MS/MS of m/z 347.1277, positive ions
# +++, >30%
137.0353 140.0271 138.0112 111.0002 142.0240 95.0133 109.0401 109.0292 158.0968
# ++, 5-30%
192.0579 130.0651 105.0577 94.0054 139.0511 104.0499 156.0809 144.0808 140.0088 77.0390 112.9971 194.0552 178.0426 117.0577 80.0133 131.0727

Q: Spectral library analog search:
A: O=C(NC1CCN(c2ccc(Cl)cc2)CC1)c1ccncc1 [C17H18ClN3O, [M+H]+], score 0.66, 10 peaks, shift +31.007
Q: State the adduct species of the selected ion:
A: [M+H]+
Q: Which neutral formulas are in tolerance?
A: C14H28ClFO2S2 (+0.3 ppm), C17H19ClN4O2 (+2.2 ppm), C23H14N4 (-4.1 ppm), C10H16ClFN10O (+6.7 ppm); 87 CHNOPSFCl formulas within 10 ppm
Q: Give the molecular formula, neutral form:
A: C17H19ClN4O2
Q: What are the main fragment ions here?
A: 140.0271 C7H7ClN+; 138.0112 C7H5ClN+; 137.0353 C6H5N2O2+
Q: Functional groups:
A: amide; aniline nitrogen; benzene ring; pyrrolidine; aryl chloride
Q: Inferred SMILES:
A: Cn1nc(C(=O)NCC2CCN(c3ccc(Cl)cc3)C2)ccc1=O
Q: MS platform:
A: Bruker timsTOF Pro 2
Q: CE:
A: 60 eV
Q: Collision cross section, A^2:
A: 185.7
